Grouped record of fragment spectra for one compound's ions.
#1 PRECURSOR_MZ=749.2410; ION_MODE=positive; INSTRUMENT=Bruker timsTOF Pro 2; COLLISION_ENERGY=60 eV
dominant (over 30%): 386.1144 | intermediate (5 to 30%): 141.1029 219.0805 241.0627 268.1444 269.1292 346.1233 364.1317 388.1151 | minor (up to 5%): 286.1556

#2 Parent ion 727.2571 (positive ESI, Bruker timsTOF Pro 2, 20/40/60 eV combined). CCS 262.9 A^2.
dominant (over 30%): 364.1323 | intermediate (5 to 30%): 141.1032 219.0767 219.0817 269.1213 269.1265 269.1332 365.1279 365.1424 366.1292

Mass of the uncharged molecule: 363.1259 from 749.2410 as [2M+Na]+; 363.1249 from 727.2571 as [2M+H]+.
Formula: C17H21N3O4S
Fragments: from the [2M+Na]+ precursor, 386.1144 C17H21N3NaO4S+; 268.1444 C16H18N3O+; 141.1029 C7H13N2O+
Smiles: CS(=O)(=O)NCC1CCCCN1C(=O)c1cc(-c2ccccc2)on1
